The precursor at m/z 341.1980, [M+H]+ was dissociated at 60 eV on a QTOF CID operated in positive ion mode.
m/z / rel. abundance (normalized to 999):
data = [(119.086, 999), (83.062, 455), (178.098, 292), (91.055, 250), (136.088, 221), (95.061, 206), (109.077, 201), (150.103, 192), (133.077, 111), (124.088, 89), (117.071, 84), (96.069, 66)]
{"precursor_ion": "C19H25N4O2+", "fragments": "178.098 C9H12N3O+, 119.086 C9H11+, 83.062 C4H7N2+", "formula": "C19H24N4O2", "groups": "amide; lactam; benzene ring; imidazole", "smiles": "Cc1ccc(C)c(CC(=O)NC2CCC(=O)NC2c2cncn2C)c1"}
